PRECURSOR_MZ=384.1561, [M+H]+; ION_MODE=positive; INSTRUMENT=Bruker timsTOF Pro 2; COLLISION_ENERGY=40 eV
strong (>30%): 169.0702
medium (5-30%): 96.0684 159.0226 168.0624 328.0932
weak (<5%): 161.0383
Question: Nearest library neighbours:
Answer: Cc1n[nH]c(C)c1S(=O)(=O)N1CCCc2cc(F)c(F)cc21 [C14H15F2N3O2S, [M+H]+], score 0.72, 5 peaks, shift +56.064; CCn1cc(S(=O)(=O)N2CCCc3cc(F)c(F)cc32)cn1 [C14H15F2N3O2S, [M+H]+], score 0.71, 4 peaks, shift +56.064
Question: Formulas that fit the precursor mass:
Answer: C18H23F2N3O2S (+2.4 ppm), C17H25ClF3NO3 (+3.4 ppm), C14H26ClN3O7 (+7.6 ppm), C15H19F2N7O3 (-7.6 ppm); 100 CHNOPSFCl formulas within 10 ppm
Question: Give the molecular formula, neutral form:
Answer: C18H23F2N3O2S
Question: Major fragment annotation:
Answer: 328.0932 C14H16F2N3O2S+, 168.0624 C9H8F2N+, 159.0226 C5H7N2O2S+, 96.0684 C5H8N2+
Question: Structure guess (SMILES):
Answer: Cc1nn(C(C)(C)C)c(C)c1S(=O)(=O)N1CCCc2ccc(F)c(F)c21
